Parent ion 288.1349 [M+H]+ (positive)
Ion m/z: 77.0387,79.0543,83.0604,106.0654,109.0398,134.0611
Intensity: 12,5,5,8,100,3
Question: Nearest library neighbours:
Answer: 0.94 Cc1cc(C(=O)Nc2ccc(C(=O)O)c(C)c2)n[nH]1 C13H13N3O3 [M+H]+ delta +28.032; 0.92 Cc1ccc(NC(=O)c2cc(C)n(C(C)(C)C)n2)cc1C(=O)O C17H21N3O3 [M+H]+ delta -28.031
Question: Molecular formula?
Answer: C15H17N3O3
Question: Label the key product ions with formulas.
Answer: 109.0398 C5H5N2O+, 106.0654 C7H8N+, 83.0604 C4H7N2+, 79.0543 C6H7+, 77.0387 C6H5+
Question: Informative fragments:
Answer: 77.0387 = phenyl
Question: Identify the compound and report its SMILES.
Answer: CCn1nc(C)cc1C(=O)Nc1ccc(C(=O)O)c(C)c1
Question: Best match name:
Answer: 4-(1-ethyl-3-methyl-1H-pyrazole-5-amido)-2-methylbenzoic acid
Question: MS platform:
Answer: Bruker timsTOF Pro 2
Question: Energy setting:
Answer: 60 eV
Question: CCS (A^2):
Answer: 176.1
